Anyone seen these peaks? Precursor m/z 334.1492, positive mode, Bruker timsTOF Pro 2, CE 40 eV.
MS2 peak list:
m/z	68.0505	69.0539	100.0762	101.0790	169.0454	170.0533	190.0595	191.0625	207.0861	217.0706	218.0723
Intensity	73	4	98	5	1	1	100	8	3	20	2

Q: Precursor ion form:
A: [M+H]+
Q: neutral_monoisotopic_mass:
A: 333.1413
Q: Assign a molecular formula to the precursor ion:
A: C13H19F3N5O2+
Q: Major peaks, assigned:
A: 217.0706 C8H8F3N4+; 207.0861 C7H10F3N4+; 190.0595 C7H7F3N3+; 100.0762 C5H10NO+; 68.0505 C4H6N+
Q: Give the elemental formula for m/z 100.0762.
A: C5H10NO+
Q: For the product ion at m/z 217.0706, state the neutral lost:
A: C5H11NO2
Q: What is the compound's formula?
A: C13H18F3N5O2
Q: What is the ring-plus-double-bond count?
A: 6
Q: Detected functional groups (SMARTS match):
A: amide, methoxy, secondary amine, pyrrolidine, pyrimidine, trifluoromethyl
Q: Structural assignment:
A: COC1CNC(C(=O)NCCNc2nccc(C(F)(F)F)n2)C1
Q: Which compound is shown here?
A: (2S,4S)-4-methoxy-N-(2-{[4-(trifluoromethyl)pyrimidin-2-yl]amino}ethyl)pyrrolidine-2-carboxamide
